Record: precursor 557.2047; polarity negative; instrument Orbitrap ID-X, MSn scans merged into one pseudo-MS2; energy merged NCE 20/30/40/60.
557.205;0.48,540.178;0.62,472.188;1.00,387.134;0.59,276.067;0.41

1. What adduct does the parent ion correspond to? [M-H]-
2. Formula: C27H31FN4O8
3. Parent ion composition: C27H30FN4O8-
4. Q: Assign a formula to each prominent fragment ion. 540.178 C27H27FN3O8-, 276.067 C14H11FNO4-
5. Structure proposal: C1(=O)C2=C(O)c3c(O)c(NC(=O)CN4CCCC4)cc(F)c3CC2CC2C(N(C)C)C(=O)C(C(N)=O)=C(O)C12O
6. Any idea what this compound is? Eravacycline
